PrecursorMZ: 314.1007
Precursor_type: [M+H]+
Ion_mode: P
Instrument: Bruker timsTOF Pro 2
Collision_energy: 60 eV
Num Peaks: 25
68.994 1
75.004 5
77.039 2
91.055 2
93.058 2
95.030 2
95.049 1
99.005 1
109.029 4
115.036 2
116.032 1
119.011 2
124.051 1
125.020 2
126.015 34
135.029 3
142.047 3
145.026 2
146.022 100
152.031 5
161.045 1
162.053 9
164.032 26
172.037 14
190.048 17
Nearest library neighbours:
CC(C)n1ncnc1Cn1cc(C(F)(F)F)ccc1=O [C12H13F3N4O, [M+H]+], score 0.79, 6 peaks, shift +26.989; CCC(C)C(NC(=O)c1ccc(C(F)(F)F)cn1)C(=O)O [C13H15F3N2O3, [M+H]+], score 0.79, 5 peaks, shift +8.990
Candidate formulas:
C6H16F4N5O3P (+2.3 ppm), C15H14F3NO3 (+2.7 ppm), C8H17F2N7S2 (-6.6 ppm); 51 CHNOPSFCl formulas within 10 ppm
Formula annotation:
C15H14F3NO3
Elucidated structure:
COc1ccc(OCCn2cc(C(F)(F)F)ccc2=O)cc1
Compound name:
1-[2-(4-methoxyphenoxy)ethyl]-5-(trifluoromethyl)-1,2-dihydropyridin-2-one
